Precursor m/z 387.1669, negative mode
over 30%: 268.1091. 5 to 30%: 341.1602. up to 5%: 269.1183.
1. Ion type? [M+HCOO]-
2. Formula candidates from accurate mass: C18H22N4O3 (-1.4 ppm), C13H31ClN4S2 (+2.4 ppm), C12H28Cl2N6O (-4.3 ppm), C14H18N10O (+6.4 ppm), C15H25F3O5 (+9.6 ppm); 49 CHNOPSFCl formulas within 10 ppm
3. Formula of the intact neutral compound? C18H22N4O3
4. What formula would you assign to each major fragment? 341.1602 C18H21N4O3-; 268.1091 C15H14N3O2-
5. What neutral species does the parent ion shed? CH2O2 (formic acid from the adduct) to 341.1602
6. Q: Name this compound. 2-[3-hydroxy-1-(1-phenyl-1H-imidazole-5-carbonyl)piperidin-3-yl]-N-methylacetamide
7. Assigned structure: CNC(=O)CC1(O)CCCN(C(=O)c2cncn2-c2ccccc2)C1
8. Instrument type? Bruker timsTOF Pro 2
9. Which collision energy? 20 eV
10. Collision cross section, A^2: 186.2
